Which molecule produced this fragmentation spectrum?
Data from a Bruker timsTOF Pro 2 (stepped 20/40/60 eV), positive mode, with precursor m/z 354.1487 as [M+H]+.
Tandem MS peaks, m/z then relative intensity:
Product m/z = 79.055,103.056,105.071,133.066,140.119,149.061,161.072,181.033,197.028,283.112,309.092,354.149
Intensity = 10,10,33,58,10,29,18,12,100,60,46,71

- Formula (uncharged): C16H23N3O4S
- What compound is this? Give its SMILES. CCNC(=O)N1CCC(NS(=O)(=O)c2ccc3c(c2)CCCO3)C1
